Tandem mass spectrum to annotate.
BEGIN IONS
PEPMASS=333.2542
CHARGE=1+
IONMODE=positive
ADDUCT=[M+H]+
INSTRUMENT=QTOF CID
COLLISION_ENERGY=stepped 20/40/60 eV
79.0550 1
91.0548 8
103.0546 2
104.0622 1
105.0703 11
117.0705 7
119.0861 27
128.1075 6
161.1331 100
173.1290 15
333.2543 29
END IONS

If [M+H]+ is correct, the neutral compound is 333.2542 - 1.0073 = 332.2469 Da.
Tolerance 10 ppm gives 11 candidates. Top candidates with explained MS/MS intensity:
C20H32N2O2 +1.6 ppm, 99%
C17H33FN2O3 -1.8 ppm, 12%
C16H28N8 +9.7 ppm, 88%
Flag: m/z 173.1290 has no C16H28N8-derived formula; C20H32N2O2 gives C8H17N2O2+.
Looks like C20H32N2O2 is the answer: fragments fit, +1.6 ppm, RDBE 6.
Interpretation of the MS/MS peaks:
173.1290 C8H17N2O2+, loss of C12H16
161.1331 C12H17+, loss of C8H16N2O2
128.1075 C7H14NO+, loss of C13H19NO
119.0861 C9H11+, loss of C11H22N2O2
117.0705 C9H9+, loss of C11H24N2O2
105.0703 C8H9+, loss of C12H24N2O2
91.0548 C7H7+, loss of C13H26N2O2; benzyl/tropylium
Give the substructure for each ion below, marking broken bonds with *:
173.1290 *NC(=O)CN(C)CC1CCOC1
161.1331 *C(C)c1ccc(CC(C)C)cc1
128.1075 *CN(C)CC1CCOC1
105.0703 *c1ccc(C(*)C)cc1
Pretty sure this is CC(C)Cc1ccc(C(C)NC(=O)CN(C)CC2CCOC2)cc1 - formula checks out as C20H32N2O2.
